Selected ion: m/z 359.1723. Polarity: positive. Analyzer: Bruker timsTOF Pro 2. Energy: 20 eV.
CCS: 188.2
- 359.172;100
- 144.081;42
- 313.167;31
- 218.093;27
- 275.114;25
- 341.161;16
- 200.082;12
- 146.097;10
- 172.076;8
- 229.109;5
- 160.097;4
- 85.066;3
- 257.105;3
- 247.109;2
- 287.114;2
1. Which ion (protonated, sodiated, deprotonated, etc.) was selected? [M+H]+
2. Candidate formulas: C17H27ClN2O4 (-2.5 ppm), C18H22N4O4 (+2.6 ppm), C10H27ClN8O2S (-4.5 ppm), C20H26ClF3 (-7.0 ppm), C9H21F3N10S (+7.5 ppm); 63 CHNOPSFCl formulas within 10 ppm
3. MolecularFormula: C18H22N4O4
4. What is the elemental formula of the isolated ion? C18H23N4O4+
5. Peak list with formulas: 341.161 C18H21N4O3+, 313.167 C17H21N4O2+, 275.114 C13H15N4O3+, 218.093 C11H12N3O2+, 200.082 C11H10N3O+
6. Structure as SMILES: Cc1c(CC(=O)N(CC(=O)O)C2CCOCC2)nnn1-c1ccccc1
